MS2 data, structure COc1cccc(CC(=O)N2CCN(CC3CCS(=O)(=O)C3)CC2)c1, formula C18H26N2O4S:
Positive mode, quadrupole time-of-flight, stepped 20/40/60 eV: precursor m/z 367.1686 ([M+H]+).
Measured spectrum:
strong (>30%): 121.065 [C8H9O+] 219.117 367.169 [C18H27N2O4S+]
medium (5-30%): 91.055 [C7H7+] 133.032 [C5H9O2S+] 176.074 [C7H14NO2S+]
weak (<5%): 77.039 [C6H5+] 324.127 [C16H22NO4S+]
Collision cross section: 187.3
